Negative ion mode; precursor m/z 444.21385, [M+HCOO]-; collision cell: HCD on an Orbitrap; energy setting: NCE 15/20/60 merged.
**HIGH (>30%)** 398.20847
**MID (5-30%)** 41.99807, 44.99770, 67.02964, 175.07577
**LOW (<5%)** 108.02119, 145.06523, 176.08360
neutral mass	399.2158
precursor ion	C23H30N3O6-
fragments	398.20847 C22H28N3O4-, 175.07577 C11H11O2-, 67.02964 C3H3N2-
neutral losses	CH2O2 (formic acid from the adduct) to 398.20847
diagnostic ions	41.99807 = cyanate
formula	C22H29N3O4
rdbe	10
groups	amide, alcohol, methoxy, benzene ring, imidazole
smiles	COc1ccc(C2(C(=O)NC3CC(Cn4ccnc4)CC3O)CCOCC2)cc1
